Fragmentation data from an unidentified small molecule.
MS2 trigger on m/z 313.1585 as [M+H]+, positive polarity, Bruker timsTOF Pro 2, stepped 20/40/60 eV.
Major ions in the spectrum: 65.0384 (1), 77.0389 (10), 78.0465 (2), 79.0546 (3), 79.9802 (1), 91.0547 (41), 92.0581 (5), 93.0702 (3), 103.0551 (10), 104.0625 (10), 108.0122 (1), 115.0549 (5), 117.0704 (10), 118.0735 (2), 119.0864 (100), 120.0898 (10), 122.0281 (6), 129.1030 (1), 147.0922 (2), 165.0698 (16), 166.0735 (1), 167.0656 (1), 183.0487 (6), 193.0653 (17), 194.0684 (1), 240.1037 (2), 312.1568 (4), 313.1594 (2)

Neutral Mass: 312.1508
Precursor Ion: C15H25N2O3S+
Fragments: 183.0487 C9H11O2S+, 122.0281 C3H8NO2S+, 119.0864 C9H11+, 117.0704 C9H9+, 104.0625 C8H8+, 103.0551 C8H7+, 77.0389 C6H5+
Diagnostic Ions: 77.0389 = phenyl
Formula: C15H24N2O3S
Rdbe: 5
Groups: amide; sulfonamide; benzene ring
Smiles: CCNC(=O)CN(CC)S(=O)(=O)c1c(C)cc(C)cc1C
Name: N-ethyl-2-(N-ethyl-2,4,6-trimethylbenzenesulfonamido)acetamide
